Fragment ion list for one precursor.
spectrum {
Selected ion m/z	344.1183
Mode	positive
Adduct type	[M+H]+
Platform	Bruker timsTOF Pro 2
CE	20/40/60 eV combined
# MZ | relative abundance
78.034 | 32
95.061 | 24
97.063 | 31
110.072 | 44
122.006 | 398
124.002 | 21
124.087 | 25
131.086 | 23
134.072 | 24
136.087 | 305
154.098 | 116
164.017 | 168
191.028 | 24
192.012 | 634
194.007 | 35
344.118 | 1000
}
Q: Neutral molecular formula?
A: C16H17N5O2S
Q: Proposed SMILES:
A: Cc1nnc2n1CC(NC(=O)c1ccc3c(c1)NC(=O)CS3)CC2
